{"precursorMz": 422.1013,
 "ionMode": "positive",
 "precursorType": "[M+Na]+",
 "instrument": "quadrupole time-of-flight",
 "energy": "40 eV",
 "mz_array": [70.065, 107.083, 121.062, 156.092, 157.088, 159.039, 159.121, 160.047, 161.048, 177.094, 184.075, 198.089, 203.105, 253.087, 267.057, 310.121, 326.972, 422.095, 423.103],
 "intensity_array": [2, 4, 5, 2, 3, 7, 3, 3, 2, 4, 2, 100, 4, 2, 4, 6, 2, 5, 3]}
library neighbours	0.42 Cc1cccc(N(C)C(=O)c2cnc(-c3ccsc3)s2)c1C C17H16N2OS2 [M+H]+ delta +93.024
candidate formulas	C14H26NO8PS (+1.0 ppm), C19H20F3NO3S (+1.2 ppm), C13H23ClFN5O4S (-5.6 ppm), C14H23FNO9P (+6.6 ppm); 156 CHNOPSFCl formulas within 10 ppm
formula	C19H20F3NO3S
smiles	C(C)(C)c1cccc(NC(=O)CS(=O)(=O)Cc2ccccc2C(F)(F)F)c1
